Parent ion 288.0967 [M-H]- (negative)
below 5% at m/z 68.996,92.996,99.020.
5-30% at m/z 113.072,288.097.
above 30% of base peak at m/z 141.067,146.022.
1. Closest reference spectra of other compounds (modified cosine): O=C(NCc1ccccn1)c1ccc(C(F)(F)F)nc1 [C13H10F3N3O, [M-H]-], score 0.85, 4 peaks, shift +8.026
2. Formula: C12H14F3N3O2
3. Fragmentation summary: 146.022 C6H3F3N-, 141.067 C6H9N2O2-, 113.072 C5H9N2O-
4. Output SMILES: CC(C)NC(=O)CNC(=O)c1cccnc1C(F)(F)F
5. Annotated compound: N-(propan-2-yl)-2-{[2-(trifluoromethyl)pyridin-3-yl]formamido}acetamide
6. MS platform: Bruker timsTOF Pro 2
7. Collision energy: stepped 20/40/60 eV
8. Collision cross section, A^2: 160.7
